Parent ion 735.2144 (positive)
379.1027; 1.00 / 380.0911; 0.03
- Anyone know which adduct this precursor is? [2M+Na]+
- Based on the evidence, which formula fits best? C17H16N4O5
- Molecular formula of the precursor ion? C34H32N8NaO10+
- Instrument: Bruker timsTOF Pro 2
- Which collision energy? 20 eV
- Collision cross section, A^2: 256.1
